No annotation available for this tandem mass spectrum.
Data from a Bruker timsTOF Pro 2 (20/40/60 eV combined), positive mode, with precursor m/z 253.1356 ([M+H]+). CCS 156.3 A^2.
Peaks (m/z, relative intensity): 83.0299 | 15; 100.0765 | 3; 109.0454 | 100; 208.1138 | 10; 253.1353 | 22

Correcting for [M+H]+, the parent compound comes out at 253.1356 - 1.0073 = 252.1283 Da.
Taking C13H17FN2O2 from the 12 candidates at 10 ppm (+3.6 ppm error, RDBE 6).
So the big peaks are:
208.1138 C12H15FNO+, loss of formamide (or NH3 + CO) (CH3NO)
109.0454 C7H6F+, loss of C6H12N2O2; fluorobenzyl
Substructure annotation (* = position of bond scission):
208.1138 *C1CN(Cc2ccccc2F)CC(C)O1
109.0454 *Cc1ccccc1F
All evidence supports C13H17FN2O2 with the connectivity CC1CN(Cc2ccccc2F)CC(C(N)=O)O1.
